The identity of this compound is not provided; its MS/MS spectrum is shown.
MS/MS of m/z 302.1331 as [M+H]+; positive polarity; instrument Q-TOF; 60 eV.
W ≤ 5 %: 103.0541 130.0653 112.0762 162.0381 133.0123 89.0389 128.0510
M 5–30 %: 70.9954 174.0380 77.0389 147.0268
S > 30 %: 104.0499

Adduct [M+H]+ -> M = 302.1331 - 1.0073 = 301.1258 Da
Filtering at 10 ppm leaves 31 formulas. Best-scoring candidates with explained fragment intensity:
C13H20FN3O2S -0.7 ppm, 92%
C14H24NO2PS -2.4 ppm, 92%
C16H19N3OS +3.1 ppm, 98%
C13H23N3OS2 -8.1 ppm, 85%
C9H16FN9S +8.2 ppm, 97%
best_formula=C16H19N3OS ppm_error=+3.1 rdbe=9
With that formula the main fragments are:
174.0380 C10H8NS+, loss of C6H12N2O
77.0389 C6H5+, loss of C10H15N3OS; phenyl
Putative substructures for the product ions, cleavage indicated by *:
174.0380 *Cc1csc(-c2ccccc2)n1
77.0389 *c1ccccc1
Formula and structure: C16H19N3OS; CC(=O)N1CCN(Cc2csc(-c3ccccc3)n2)CC1
